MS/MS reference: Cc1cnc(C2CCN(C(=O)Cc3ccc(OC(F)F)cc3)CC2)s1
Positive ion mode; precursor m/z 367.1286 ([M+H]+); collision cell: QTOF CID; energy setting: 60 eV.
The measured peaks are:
{"ms2": {"107.050": 100, "166.069": 42, "100.022": 17, "157.047": 15, "82.066": 14, "138.038": 13, "151.045": 11, "183.096": 9}}
Ion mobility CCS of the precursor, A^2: 173.1
